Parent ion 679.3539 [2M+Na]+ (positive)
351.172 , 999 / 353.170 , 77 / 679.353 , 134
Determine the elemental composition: C16H28N2O3S. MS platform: Bruker timsTOF Pro 2. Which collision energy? 20 eV. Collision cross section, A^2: 247.4.
